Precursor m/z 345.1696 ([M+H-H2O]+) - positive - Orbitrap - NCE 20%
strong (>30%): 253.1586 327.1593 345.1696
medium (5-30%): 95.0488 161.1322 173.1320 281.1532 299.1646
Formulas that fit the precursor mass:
C20H26O6 (-0.1 ppm), C11H28FN4O6P (-0.4 ppm), C16H23ClN8 (-1.5 ppm), C12H29F2N4O2PS (+3.3 ppm), C21H22N4O2 (-3.8 ppm); 34 CHNOPSFCl formulas within 5 ppm
Neutral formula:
C20H26O6
Likely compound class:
Lipids and lipid-like molecules > Prenol lipids > Terpene lactones
Biosynthetic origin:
Terpenoids; Diterpenoids
What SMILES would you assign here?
CC1CC(O)C23COC(O)C2CCCC3C12CC(c1ccoc1)OC2=O
Which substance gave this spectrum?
Teukotschyn
